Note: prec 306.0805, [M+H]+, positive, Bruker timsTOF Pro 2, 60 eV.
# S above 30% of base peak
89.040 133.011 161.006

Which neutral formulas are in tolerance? C15H15NO4S (+3.4 ppm), C7H20ClN5O2S2 (-4.8 ppm), C10H13F2N5O2S (-8.5 ppm), C12H11N5O5 (-9.2 ppm), C8H7F4N9 (-9.3 ppm); 51 CHNOPSFCl formulas within 10 ppm
Elemental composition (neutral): C15H15NO4S
Predicted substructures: carboxylic acid, amide, methoxy, benzene ring, pyrrolidine, thiophene
Any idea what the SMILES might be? COC1(C(=O)O)CCN(C(=O)c2csc3ccccc23)C1
